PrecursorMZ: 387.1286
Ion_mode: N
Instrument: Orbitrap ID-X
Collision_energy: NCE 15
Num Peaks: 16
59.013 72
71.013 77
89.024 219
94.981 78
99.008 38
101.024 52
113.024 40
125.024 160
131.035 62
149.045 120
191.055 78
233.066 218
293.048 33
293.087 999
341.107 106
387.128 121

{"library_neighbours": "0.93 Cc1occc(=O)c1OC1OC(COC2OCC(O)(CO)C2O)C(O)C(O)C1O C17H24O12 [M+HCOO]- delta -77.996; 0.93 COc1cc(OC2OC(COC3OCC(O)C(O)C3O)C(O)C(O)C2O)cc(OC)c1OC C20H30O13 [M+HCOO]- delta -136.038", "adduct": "[M-H]-", "formula": "C17H24O10", "fragments": "293.087 C11H17O9-; 233.066 C9H13O7-; 191.055 C7H11O6-; 149.045 C5H9O5-; 125.024 C6H5O3-; 89.024 C3H5O3-; 71.013 C3H3O2-; 59.013 C2H3O2-", "diagnostic_ions": "113.024 = hexuronic-acid or hexose ring fragment; 59.013 = acetate or sugar cross-ring ion", "class": "Organic oxygen compounds > Organooxygen compounds > Carbohydrates and carbohydrate conjugates", "smiles": "OCC1(O)COC(OCC2OC(Oc3ccccc3)C(O)C(O)C2O)C1O"}
